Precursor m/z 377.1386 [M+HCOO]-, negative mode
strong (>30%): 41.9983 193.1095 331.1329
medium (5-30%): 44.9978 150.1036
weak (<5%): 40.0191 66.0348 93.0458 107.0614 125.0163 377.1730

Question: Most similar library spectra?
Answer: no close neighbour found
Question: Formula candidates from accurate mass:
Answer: C17H21ClN4O (0.0 ppm), C12H26F2N2O2S2 (+0.1 ppm), C14H21F5O3 (-2.1 ppm), C16H25ClO5 (+4.1 ppm), C15H25O6P (+4.6 ppm); 30 CHNOPSFCl formulas within 5 ppm
Question: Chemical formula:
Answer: C17H21ClN4O
Question: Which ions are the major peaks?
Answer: 331.1329 C17H20ClN4O-, 193.1095 C9H13N4O-, 150.1036 C8H12N3-, 41.9983 CNO-, 40.0191 C2H2N-
Question: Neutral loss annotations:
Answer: CH2O2 (formic acid from the adduct) to 331.1329
Question: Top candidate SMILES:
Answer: CN1CCCC1c1cc(C(=O)NCCc2ccc(Cl)cc2)n[nH]1
Question: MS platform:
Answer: Orbitrap ID-X, MSn scans merged into one pseudo-MS2
Question: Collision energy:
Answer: merged NCE 15/20/40/60
